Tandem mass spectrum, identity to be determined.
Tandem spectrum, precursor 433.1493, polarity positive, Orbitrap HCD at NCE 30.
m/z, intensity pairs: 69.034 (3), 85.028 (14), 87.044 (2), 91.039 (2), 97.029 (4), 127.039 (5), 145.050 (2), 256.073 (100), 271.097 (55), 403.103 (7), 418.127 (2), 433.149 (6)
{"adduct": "[M+H]+", "formula": "C22H24O9", "smiles": "c1cc2c(c(OC)c1O)C(=O)c1c(O)cc(C)cc1C2C1OC(CO)C(O)C(O)C1O", "name": "Homonataloin B", "main_genus": "Aloe"}
